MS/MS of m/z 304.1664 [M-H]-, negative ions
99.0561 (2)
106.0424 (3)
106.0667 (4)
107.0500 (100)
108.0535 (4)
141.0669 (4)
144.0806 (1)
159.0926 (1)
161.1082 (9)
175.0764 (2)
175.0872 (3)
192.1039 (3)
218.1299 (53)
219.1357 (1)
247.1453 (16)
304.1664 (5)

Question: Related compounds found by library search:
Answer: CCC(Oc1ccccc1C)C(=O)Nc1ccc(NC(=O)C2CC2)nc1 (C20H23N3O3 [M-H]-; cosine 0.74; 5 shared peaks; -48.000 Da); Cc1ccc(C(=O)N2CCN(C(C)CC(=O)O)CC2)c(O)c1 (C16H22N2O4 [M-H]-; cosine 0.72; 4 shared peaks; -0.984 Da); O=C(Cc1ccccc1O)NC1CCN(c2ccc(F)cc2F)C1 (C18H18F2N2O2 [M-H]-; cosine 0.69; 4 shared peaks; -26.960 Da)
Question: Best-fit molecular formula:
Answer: C16H23N3O3
Question: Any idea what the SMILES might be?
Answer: CCC(Oc1ccccc1C)C(=O)N1CC(NC(=O)NC)C1
Question: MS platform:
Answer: Bruker timsTOF Pro 2
Question: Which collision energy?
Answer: stepped 20/40/60 eV
Question: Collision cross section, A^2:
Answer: 174.3
